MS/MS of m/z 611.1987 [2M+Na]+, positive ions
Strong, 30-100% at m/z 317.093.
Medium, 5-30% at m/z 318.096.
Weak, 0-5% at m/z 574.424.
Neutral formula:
C14H18N2O3S
Product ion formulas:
317.093 C14H18N2NaO3S+
Instrument:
Bruker timsTOF Pro 2
CE:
20 eV
CCS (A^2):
234.6
